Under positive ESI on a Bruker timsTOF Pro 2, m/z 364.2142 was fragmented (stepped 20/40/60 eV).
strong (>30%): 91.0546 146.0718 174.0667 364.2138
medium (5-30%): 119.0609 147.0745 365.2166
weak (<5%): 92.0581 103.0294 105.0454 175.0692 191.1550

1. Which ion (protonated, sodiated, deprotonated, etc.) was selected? [M+H]+
2. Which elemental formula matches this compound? C21H25N5O
3. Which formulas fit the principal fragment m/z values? 191.1550 C12H19N2+, 174.0667 C9H8N3O+, 146.0718 C8H8N3+, 119.0609 C7H7N2+, 91.0546 C7H7+
4. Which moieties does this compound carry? amide, tertiary amine, nitrile, benzene ring, pyridine, piperidine
5. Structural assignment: CN(CC(=O)NC1CCN(Cc2ccccc2)CC1)c1ccc(C#N)cn1
6. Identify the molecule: N-(1-benzylpiperidin-4-yl)-2-[(5-cyanopyridin-2-yl)(methyl)amino]acetamide
